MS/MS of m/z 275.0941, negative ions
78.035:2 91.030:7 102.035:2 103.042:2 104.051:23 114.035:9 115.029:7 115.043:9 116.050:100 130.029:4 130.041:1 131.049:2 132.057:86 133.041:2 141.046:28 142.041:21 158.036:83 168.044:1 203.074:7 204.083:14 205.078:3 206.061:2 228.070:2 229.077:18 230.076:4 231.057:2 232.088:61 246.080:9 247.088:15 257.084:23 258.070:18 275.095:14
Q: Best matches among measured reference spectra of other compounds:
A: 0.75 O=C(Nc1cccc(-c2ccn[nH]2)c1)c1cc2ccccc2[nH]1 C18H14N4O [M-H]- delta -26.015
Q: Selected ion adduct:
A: [M-H]-
Q: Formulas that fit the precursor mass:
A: C16H12N4O (+1.0 ppm), C16H20S2 (+2.7 ppm), C12H18ClFN2O2 (-9.8 ppm); 28 CHNOPSFCl formulas within 10 ppm
Q: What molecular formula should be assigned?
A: C16H12N4O
Q: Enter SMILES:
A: O=C(Nc1ccc2c[nH]nc2c1)c1cccc2cc[nH]c12
Q: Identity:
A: N-(2H-indazol-6-yl)-1H-indole-7-carboxamide
Q: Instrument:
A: Bruker timsTOF Pro 2
Q: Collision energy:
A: 40 eV
Q: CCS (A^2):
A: 163.0
